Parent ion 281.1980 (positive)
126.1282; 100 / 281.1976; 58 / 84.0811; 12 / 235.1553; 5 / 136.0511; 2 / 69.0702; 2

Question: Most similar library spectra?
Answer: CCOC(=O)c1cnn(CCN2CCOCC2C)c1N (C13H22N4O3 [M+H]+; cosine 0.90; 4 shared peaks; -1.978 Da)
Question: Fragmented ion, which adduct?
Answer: [M+H]+
Question: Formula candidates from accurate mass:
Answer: C14H24N4O2 (+2.8 ppm), C12H29N2O3P (-3.1 ppm), C13H29ClN2O2 (-3.7 ppm), C9H25ClN8 (+5.9 ppm); 7 CHNOPSFCl formulas within 10 ppm
Question: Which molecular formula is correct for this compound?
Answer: C14H24N4O2
Question: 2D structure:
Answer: CCOC(=O)c1cnn(CCN2CCC(C)CC2)c1N
Question: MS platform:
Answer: Bruker timsTOF Pro 2
Question: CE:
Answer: 20/40/60 eV combined
Question: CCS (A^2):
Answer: 170.5
